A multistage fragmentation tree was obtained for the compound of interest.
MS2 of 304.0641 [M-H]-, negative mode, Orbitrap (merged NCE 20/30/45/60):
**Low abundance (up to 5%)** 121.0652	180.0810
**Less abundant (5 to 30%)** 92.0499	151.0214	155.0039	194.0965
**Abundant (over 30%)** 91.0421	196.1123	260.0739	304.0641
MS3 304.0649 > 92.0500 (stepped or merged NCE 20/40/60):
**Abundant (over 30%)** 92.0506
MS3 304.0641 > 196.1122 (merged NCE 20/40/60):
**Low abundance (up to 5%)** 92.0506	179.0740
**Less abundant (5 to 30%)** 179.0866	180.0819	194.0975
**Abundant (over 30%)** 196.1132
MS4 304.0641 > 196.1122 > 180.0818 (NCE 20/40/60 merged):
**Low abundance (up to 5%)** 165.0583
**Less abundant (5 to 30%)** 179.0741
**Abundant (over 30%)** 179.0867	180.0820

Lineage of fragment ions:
C15H14NO4S- -(C9H8O4S)-> C6H6N-
1. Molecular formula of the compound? C15H15NO4S
2. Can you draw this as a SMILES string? c1ccc(C(=O)O)c(NS(=O)(=O)c2cc(C)ccc2C)c1
